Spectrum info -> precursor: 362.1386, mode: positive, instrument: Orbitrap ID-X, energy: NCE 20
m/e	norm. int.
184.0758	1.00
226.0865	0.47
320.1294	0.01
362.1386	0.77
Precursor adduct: [M+H]+. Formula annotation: C22H19NO4. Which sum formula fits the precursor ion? C22H20NO4+. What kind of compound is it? Benzenoids > Benzene and substituted derivatives > Diphenylmethanes. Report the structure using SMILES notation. CC(=O)Oc1ccc(C(c2ccc(OC(C)=O)cc2)c2ccccn2)cc1. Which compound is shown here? bisacodyl.
